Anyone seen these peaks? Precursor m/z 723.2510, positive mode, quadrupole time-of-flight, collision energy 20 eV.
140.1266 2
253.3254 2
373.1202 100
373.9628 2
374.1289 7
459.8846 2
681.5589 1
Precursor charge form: [2M+Na]+
Write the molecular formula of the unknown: C17H20ClFN4O
